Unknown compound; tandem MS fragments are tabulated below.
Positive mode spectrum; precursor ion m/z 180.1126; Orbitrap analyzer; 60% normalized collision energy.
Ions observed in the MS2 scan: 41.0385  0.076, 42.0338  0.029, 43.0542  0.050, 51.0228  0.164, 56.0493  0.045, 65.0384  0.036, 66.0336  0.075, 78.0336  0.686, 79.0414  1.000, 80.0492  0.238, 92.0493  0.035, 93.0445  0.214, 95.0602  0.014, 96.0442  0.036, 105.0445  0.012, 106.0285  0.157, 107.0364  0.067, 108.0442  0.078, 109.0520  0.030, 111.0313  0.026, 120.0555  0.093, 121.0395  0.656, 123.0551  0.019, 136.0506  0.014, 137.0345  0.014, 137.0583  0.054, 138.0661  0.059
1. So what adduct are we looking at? [M+H]+
2. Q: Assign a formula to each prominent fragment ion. 121.0395 C6H5N2O+, 79.0414 C5H5N+, 78.0336 C5H4N+
3. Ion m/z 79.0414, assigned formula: C5H5N+
4. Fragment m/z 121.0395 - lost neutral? C3H9N
5. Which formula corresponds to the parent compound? C9H13N3O
6. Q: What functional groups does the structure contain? amide; pyridine
7. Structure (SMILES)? CC(C)NNC(=O)c1ccncc1
8. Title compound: iproniazid
